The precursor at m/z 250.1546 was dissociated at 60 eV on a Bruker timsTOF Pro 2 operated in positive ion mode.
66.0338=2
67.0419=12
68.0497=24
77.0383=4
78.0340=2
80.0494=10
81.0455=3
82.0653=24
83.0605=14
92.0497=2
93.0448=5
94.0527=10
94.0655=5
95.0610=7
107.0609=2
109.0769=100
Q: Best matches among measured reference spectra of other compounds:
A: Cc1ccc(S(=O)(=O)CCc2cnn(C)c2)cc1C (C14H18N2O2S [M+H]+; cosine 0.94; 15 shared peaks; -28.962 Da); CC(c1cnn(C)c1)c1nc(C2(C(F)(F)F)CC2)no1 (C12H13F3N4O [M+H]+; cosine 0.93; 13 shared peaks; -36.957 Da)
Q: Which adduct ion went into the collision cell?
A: [M+H]+
Q: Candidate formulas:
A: C13H19N3O2 (-1.6 ppm), C10H20FN3O3 (-6.2 ppm), C11H24NO3P (-8.3 ppm), C12H24ClNO2 (-9.0 ppm); 7 CHNOPSFCl formulas within 10 ppm
Q: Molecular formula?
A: C13H19N3O2
Q: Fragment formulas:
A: 109.0769 C6H9N2+, 83.0605 C4H7N2+, 82.0653 C5H8N+, 68.0497 C4H6N+, 67.0419 C4H5N+
Q: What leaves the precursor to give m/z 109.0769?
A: C7H11NO2
Q: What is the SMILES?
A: CC(C(=O)N1CCC2CC2(O)C1)c1cnn(C)c1
